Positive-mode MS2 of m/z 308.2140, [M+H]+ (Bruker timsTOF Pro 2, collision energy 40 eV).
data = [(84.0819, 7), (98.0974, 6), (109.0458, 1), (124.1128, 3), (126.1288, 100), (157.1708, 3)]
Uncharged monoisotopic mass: 307.2060
Formula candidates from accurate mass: C19H30ClN (+0.1 ppm), C17H26FN3O (+2.4 ppm), C20H25N3 (+6.1 ppm), C12H29N5O2S (+8.2 ppm); 11 CHNOPSFCl formulas within 10 ppm
Anyone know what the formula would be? C17H26FN3O
Degree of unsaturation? 6
Proposed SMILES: CCCN1CCC(N(C)C(=O)NCc2ccccc2F)CC1
